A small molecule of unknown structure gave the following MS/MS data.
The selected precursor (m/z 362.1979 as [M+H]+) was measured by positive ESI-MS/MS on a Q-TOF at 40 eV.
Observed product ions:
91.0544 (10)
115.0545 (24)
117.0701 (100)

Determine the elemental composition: C21H23N5O
Assigned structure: c12cc(C(=O)N3CCN(CC=Cc4ccccc4)CC3)cnc1n[nH]c2C
